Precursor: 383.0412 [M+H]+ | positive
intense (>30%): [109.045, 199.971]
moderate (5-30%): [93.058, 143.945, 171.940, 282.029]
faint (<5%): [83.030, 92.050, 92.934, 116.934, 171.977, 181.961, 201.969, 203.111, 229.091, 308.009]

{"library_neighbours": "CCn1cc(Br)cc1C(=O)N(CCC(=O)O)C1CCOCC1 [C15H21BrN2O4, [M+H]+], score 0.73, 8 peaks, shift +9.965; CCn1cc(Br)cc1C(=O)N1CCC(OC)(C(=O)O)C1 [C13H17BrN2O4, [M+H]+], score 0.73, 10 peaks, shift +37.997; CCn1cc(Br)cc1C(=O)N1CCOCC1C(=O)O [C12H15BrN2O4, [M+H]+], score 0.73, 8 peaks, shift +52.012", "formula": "C16H16BrFN2O3", "fragments": "308.009 C14H12BrFNO+; 199.971 C7H7BrNO+; 171.940 C5H3BrNO+; 143.945 C4H3BrN+; 109.045 C7H6F+", "diagnostic_ions": "109.045 = fluorobenzyl", "smiles": "CCn1cc(Br)cc1C(=O)N(CC(=O)O)Cc1ccc(F)cc1", "name": "2-[1-(4-bromo-1-ethyl-1H-pyrrol-2-yl)-N-[(4-fluorophenyl)methyl]formamido]acetic acid", "instrument": "Bruker timsTOF Pro 2", "collision_energy": "20/40/60 eV combined", "ccs": "178.5"}
